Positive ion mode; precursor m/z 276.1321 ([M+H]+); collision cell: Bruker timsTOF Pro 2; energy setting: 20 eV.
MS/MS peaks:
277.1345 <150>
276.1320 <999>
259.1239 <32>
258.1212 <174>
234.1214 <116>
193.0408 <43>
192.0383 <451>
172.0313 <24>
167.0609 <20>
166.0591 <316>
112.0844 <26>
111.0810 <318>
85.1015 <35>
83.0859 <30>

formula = C12H16F3N3O
smiles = Cc1c(C(F)(F)F)n[nH]c1NC(=O)CC(C)C1CC1
name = 3-cyclopropyl-N-[4-methyl-3-(trifluoromethyl)-1H-pyrazol-5-yl]butanamide
